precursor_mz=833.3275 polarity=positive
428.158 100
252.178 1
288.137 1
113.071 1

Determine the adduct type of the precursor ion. [2M+Na]+. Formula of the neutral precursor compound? C23H23N3O4. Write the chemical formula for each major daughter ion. 428.158 C23H23N3NaO4+. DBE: 14. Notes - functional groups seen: amide; benzene ring; pyrazole. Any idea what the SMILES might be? CC(NC(=O)C1CCOC1c1cnn(-c2ccccc2)c1)c1ccc2c(c1)OCO2. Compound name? (2S,3S)-N-[1-(1,3-dioxaindan-5-yl)ethyl]-2-(1-phenyl-1H-pyrazol-4-yl)oxolane-3-carboxamide. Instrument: Bruker timsTOF Pro 2. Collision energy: 60 eV. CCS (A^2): 279.4.
